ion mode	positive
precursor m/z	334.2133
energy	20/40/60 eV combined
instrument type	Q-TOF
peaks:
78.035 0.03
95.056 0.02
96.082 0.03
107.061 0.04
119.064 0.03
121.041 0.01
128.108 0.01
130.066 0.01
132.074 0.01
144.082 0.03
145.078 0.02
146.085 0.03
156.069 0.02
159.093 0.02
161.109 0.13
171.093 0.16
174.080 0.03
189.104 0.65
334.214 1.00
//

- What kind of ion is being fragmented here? [M+H]+
- Precursor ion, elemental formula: C18H28N3O3+
- Major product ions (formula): 189.104 C11H13N2O+, 171.093 C11H11N2+, 161.109 C10H13N2+, 146.085 C9H10N2+, 107.061 C6H7N2+
- Composition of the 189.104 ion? C11H13N2O+
- Molecular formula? C18H27N3O3
- Determine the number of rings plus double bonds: 7
- Which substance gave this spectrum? 4-(methoxymethyl)-1-[(3S,4S)-4-methyl-1-(pyridin-2-yl)pyrrolidine-3-carbonyl]piperidin-4-ol
- Best-matching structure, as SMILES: COCC1(O)CCN(C(=O)C2CN(c3ccccn3)CC2C)CC1
